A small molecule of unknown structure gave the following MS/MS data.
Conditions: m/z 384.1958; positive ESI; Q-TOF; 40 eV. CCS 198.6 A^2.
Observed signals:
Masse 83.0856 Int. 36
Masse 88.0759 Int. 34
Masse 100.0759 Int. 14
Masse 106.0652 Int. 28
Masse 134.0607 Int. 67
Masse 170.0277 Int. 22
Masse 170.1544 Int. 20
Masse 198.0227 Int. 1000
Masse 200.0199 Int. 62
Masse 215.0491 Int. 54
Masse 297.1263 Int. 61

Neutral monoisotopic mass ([M+H]+): 384.1958 - 1.0073 = 383.1885 Da
Of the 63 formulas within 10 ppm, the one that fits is C18H29N3O4S (+1.7 ppm, RDBE 6).
Taking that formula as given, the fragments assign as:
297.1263 C14H21N2O3S+, loss of morpholine (C4H9NO)
198.0227 C8H8NO3S+, loss of C10H22N2O
134.0607 C8H8NO+, loss of C10H22N2O3S
88.0759 C4H10NO+, loss of C14H20N2O3S
83.0856 C6H11+, loss of C12H19N3O4S
The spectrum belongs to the C18H29N3O4S compound Cc1ccc(S(N)(=O)=O)cc1C(=O)NCC(CC(C)C)N1CCOCC1.
Be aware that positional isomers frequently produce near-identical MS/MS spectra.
